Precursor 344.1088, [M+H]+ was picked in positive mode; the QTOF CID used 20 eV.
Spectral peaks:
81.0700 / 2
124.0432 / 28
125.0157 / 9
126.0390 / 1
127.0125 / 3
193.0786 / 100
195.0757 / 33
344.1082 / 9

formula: C16H22ClNO3S
diagnostic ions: 125.0157 = chlorobenzyl
smiles: CS(=O)(=O)CCNC(=O)C1(c2cccc(Cl)c2)CCCCC1
